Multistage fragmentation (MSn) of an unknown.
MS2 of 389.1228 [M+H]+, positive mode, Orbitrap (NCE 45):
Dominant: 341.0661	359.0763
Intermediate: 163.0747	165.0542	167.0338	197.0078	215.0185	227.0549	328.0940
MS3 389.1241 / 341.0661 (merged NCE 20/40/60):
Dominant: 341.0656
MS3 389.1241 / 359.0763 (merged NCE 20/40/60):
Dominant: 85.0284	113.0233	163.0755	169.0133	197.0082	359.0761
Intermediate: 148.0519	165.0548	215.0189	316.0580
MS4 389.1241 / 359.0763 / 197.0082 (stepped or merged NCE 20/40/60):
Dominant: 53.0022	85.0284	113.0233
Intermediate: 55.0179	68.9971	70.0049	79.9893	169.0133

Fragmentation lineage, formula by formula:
C20H21O8+, minus C2H8O gives C18H13O7+
C20H21O8+, minus C2H6 gives C18H15O8+
FORMULA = C20H20O8
CLASS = O-methylated flavonoids
SMILES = COc1ccc(-c2cc(=O)c3c(O)c(OC)c(OC)c(OC)c3o2)cc1OC
NAME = Demethylnobiletin
REPORTED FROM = Citrus reticulata, Citrus deliciosa, Mentha x piperita and 13 more
